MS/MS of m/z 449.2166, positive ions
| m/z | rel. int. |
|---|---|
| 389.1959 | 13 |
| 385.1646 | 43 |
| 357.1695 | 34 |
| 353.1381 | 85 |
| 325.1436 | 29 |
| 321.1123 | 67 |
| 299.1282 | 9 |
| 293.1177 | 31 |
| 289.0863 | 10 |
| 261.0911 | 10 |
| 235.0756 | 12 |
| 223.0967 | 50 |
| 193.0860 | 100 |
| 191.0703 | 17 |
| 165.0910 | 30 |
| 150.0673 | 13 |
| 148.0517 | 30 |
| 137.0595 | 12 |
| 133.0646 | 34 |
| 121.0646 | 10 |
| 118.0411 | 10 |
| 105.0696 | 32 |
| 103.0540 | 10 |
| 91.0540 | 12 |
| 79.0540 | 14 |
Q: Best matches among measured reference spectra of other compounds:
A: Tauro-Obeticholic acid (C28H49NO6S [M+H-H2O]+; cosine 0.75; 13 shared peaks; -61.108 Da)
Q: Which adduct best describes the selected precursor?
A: [M+H]+
Q: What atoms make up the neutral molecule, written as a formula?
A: C24H32O8
Q: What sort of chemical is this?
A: Organic oxygen compounds / Organooxygen compounds
Q: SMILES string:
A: C=CCC12C=C(OC)C(=O)C(OC)(OC)C1C1C(C=CC)=CC2(OC)C(=O)C1(OC)OC
Q: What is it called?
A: Isoasatone A
Q: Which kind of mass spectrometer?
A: Orbitrap ID-X, MSn scans merged into one pseudo-MS2
Q: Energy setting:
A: NCE 15/20/40/60 merged
